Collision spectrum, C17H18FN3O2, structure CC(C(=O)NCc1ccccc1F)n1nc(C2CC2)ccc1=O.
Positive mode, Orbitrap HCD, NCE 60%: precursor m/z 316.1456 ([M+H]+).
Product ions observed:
intense (above 30% of base peak): [163.0865 [C9H11N2O+]]
moderate (5-30%): [93.0570, 121.0519 [C7H7NO+], 137.0707 [C7H9N2O+]]
faint (below 5%): [92.0491, 94.0648, 120.0441 [C7H6NO+]]
